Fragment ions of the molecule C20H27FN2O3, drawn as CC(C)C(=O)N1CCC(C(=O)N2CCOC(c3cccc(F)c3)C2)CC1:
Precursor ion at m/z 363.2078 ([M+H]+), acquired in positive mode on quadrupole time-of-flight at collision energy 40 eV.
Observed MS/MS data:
84.0811 21 C5H10N+
94.0657 3
112.0760 100 C6H10NO+
182.0982 23 C10H13FNO+
293.1667 14 C16H22FN2O2+
Ion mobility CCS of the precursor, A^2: 191.9
